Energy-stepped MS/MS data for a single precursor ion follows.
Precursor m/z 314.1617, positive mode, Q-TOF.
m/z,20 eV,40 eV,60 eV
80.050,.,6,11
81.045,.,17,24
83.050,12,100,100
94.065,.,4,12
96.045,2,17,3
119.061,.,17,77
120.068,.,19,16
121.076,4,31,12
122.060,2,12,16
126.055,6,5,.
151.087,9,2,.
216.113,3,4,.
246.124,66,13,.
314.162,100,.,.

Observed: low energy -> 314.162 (C16H20N5O2+) base peak; high energy -> 83.050 (C5H7O+) base peak.
Name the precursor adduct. [M+H]+. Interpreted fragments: 246.124 C13H16N3O2+, 122.060 C7H8NO+, 121.076 C7H9N2+, 120.068 C7H8N2+, 119.061 C7H7N2+, 94.065 C6H8N+, 83.050 C5H7O+, 81.045 C4H5N2+. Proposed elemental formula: C16H19N5O2. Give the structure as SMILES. Cc1ccn(C)c1-c1nnc(C2OCCC2Cn2cccn2)o1. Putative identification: 2-(1,3-dimethyl-1H-pyrrol-2-yl)-5-[(2S,3S)-3-[(1H-pyrazol-1-yl)methyl]oxolan-2-yl]-1,3,4-oxadiazole.
